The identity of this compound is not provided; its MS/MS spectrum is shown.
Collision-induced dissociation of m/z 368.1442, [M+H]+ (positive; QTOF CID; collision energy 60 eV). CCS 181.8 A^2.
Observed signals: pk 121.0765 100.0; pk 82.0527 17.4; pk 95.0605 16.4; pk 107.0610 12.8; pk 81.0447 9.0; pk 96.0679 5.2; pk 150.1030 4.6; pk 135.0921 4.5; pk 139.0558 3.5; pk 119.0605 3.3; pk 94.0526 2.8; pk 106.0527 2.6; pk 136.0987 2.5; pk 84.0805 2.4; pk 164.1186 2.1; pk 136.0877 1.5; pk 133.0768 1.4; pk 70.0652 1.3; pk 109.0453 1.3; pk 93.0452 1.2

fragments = 121.0765 C7H9N2+, 95.0605 C5H7N2+, 82.0527 C4H6N2+
formula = C17H22FN3O3S
smiles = COc1ccc(S(=O)(=O)N(C)CC2CCc3nccn3C2)c(C)c1F
